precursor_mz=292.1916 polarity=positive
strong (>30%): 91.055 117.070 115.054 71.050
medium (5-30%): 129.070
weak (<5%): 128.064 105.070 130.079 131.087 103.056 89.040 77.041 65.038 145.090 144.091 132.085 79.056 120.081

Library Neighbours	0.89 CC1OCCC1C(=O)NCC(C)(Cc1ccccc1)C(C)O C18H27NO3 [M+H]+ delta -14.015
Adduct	[M+H]+
Formula	C17H25NO3
Fragments	129.070 C10H9+, 117.070 C9H9+, 115.054 C9H7+, 91.055 C7H7+, 71.050 C4H7O+
Diagnostic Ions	91.055 = benzyl/tropylium
Smiles	CC(O)C(C)(CNC(=O)C1CCCO1)Cc1ccccc1
Instrument	Bruker timsTOF Pro 2
Collision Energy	60 eV
